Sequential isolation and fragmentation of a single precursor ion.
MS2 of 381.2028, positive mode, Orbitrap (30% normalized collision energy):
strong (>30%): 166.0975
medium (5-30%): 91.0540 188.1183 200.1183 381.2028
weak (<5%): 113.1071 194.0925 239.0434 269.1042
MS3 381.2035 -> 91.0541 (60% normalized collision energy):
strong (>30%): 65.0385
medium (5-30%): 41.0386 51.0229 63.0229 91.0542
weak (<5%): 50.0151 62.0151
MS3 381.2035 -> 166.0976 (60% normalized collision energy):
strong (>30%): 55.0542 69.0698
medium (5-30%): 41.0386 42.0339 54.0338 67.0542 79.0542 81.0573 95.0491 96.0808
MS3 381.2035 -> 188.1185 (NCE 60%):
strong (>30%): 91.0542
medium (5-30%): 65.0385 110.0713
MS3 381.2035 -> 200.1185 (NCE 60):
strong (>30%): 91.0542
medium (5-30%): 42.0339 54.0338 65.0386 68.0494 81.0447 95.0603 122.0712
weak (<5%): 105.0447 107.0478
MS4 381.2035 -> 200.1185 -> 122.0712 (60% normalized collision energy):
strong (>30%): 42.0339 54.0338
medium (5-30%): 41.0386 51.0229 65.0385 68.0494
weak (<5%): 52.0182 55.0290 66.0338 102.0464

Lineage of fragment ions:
C20H25N6O2+ -(C13H18N6O2)-> C7H7+
C20H25N6O2+ -(C12H13N3O)-> C8H12N3O+
C20H25N6O2+ -(C9H11N3O2)-> C11H14N3+
C20H25N6O2+ -(C8H11N3O2)-> C12H14N3+ -(C6H6)-> C6H8N3+
- Ionized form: [M+H]+
- Neutral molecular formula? C20H24N6O2
- Top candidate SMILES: Cc1cc(NC(=O)Cn2nc3n(c2=O)CCCCC3)n(Cc2ccccc2)n1
